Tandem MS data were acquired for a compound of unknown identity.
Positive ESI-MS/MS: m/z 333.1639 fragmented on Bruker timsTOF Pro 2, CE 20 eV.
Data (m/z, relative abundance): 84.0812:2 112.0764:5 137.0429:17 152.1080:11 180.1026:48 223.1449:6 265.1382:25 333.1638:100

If [M+H]+ is correct, the neutral compound is 333.1639 - 1.0073 = 332.1566 Da.
Only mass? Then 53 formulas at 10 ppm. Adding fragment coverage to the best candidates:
C11H24N8S2 +0.3 ppm, 100%
C18H24N2O2S +2.3 ppm, 100%
C10H20N8O5 +2.9 ppm, 100%
C13H25ClN6S +4.9 ppm, 100%
C18H24N2O2S and C11H24N8S2 tie on the fragments. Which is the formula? C18H24N2O2S (+2.3 ppm, RDBE 8).
Fragment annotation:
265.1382 C14H21N2OS+, loss of C4H4O
223.1449 C12H19N2O2+, loss of C6H6S
180.1026 C10H14NO2+, loss of C8H11NS
152.1080 C9H14NO+, loss of C9H11NOS
137.0429 C8H9S+, loss of C10H16N2O2
112.0764 C6H10NO+, loss of C12H15NOS
Proposed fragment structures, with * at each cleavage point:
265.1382 *N1CCCC(C(=O)NCCSc2ccccc2)C1
223.1449 *CCNC(=O)C1CCCN(C(=O)C2CC2)C1
180.1026 *C(=O)C1CCCN(C(=O)C2CC2)C1
152.1080 *C1CCCN(C(=O)C2CC2)C1
Confirmed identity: 1-cyclopropanecarbonyl-N-[2-(phenylsulfanyl)ethyl]piperidine-3-carboxamide, C18H24N2O2S, O=C(NCCSc1ccccc1)C1CCCN(C(=O)C2CC2)C1
